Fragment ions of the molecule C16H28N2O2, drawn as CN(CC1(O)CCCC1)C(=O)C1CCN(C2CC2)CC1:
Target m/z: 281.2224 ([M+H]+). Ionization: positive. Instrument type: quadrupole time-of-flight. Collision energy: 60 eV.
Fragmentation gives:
77.039 : 48% C6H5+; 79.055 : 100% C6H7+; 80.050 : 62% C5H6N+; 81.071 : 52% C6H9+; 82.065 : 86% C5H8N+; 91.055 : 31% C7H7+; 94.066 : 64% C6H8N+; 96.082 : 49% C6H10N+; 108.081 : 29% C7H10N+; 118.066 : 38% C8H8N+;
119.074 : 35% C8H9N+; 120.082 : 29% C8H10N+; 122.097 : 42% C8H12N+; 124.113 : 65% C8H14N+; 134.097 : 29% C9H12N+; 152.108 : 50% C9H14NO+
